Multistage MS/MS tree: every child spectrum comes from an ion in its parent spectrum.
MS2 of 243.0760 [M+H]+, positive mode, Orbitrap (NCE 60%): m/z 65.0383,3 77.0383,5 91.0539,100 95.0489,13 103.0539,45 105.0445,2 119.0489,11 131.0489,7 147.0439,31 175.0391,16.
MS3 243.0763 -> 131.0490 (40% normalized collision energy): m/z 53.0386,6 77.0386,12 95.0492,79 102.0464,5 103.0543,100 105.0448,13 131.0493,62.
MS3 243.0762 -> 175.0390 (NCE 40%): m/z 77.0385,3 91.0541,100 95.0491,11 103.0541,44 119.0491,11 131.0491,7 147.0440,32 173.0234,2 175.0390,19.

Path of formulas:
C13H11N2O3+ -(C4H4N2O2)-> C9H7O+
C13H11N2O3+ -(C3H4N2)-> C10H7O3+
{"formula": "C13H10N2O3", "smiles": "O=C(O)c1oc2ccccc2c1Cn1cccn1"}
